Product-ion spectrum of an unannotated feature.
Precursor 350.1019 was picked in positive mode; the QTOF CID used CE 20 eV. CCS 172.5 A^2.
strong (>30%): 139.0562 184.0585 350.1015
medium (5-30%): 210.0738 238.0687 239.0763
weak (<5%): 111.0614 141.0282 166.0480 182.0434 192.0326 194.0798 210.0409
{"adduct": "[M+H]+", "formula": "C15H15F4NO4", "groups": "carboxylic acid; amide; benzene ring; pyrrolidine; trifluoromethyl; aryl fluoride", "smiles": "CC(Oc1cccc(F)c1)C(=O)N1CCC(C(=O)O)(C(F)(F)F)C1"}
